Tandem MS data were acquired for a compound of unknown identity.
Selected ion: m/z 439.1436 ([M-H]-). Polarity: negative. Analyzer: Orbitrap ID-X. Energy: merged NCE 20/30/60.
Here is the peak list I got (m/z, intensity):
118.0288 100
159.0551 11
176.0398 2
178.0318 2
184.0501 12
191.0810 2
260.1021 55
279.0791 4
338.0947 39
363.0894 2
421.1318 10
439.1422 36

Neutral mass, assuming [M-H]-: 439.1436 + 1.0073 = 440.1509 Da.
Mass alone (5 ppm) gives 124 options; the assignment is C22H24N4O4S, error -2.2 ppm, RDBE 13.
Fragment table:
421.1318 C22H21N4O3S-, loss of water (H2O)
184.0501 C10H6N3O-, loss of C12H17NO3S
Give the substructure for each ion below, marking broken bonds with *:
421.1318 *c1ccccc1-c1cc(C(=O)Nc2sc3c(c2C(=O)NCCOC)CCCC3)[nH]n1
184.0501 *NC(=O)c1cc(-c2ccccc2*)n[nH]1
Candidate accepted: COCCNC(=O)c1c(NC(=O)c2cc(-c3ccccc3O)n[nH]2)sc2c1CCCC2, C22H24N4O4S.
